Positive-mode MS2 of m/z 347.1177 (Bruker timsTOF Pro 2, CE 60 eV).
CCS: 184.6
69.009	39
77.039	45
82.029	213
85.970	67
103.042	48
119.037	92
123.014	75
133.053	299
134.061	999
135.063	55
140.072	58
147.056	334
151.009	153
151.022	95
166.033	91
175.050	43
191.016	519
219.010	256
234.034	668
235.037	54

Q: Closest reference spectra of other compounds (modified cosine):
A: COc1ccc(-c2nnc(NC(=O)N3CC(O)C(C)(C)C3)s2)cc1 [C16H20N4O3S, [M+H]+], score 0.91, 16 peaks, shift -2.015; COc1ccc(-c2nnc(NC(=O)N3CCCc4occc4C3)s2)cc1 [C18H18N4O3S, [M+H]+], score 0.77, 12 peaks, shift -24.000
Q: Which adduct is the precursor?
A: [M+H]+
Q: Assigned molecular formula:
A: C16H18N4O3S
Q: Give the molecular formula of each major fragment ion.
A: 234.034 C10H8N3O2S+, 151.009 C5H3N4S+, 140.072 C7H10NO2+, 103.042 C7H5N+, 82.029 C4H4NO+, 77.039 C6H5+, 69.009 C2HN2O+
Q: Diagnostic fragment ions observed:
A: 77.039 = phenyl
Q: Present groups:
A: methoxy; urea; benzene ring; morpholine
Q: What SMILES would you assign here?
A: COc1ccc(-c2nnc(NC(=O)N3CC4CCC(C3)O4)s2)cc1
